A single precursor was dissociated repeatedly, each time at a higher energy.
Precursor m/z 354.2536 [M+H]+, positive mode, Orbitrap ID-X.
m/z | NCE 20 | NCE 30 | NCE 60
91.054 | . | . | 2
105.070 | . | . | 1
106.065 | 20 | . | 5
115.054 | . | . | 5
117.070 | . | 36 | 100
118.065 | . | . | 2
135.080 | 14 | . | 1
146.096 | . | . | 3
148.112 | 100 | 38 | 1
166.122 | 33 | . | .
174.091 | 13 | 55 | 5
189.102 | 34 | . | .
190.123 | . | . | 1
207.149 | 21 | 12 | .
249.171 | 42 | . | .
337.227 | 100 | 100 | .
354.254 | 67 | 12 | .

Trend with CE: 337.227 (C22H29N2O+) dominant early, 117.070 (C9H9+) dominant late.
fragments: 337.227 C22H29N2O+; 207.149 C12H19N2O+; 189.102 C11H13N2O+; 174.091 C11H12NO+; 148.112 C10H14N+; 117.070 C9H9+
formula: C22H31N3O
smiles: CN(C(=O)NCC1(N)C2CC3CC(C2)CC1C3)C1Cc2ccccc2C1
